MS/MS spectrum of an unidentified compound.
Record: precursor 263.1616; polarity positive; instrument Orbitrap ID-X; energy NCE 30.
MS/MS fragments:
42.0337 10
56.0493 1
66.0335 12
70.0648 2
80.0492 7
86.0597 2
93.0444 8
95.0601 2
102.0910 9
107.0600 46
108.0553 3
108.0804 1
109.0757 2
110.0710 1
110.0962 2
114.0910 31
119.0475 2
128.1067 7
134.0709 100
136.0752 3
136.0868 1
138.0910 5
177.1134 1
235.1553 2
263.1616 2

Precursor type [M+H]+; M(neutral) = 263.1616 - 1.0073 = 262.1543 Da.
5 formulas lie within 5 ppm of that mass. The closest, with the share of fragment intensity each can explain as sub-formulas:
C12H18N6O +0.4 ppm, 100%
C12H26N2S2 +2.2 ppm, 6%
C17H20F2 +3.9 ppm, 0%
C9H19FN6O2 -3.9 ppm, 38%
With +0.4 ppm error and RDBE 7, C12H18N6O fits the fragments better than the alternatives.
Interpretation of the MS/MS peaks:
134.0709 C7H8N3+, loss of C5H11N3O
114.0910 C6H12NO+, loss of C6H7N5
102.0910 C5H12NO+, loss of C7H7N5
66.0335 C4H4N+, loss of C8H15N5O
42.0337 C2H4N+, loss of C10H15N5O
Output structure CC1COCCN1Cc1cn(-c2cnn(C)c2)nn1, formula C12H18N6O.
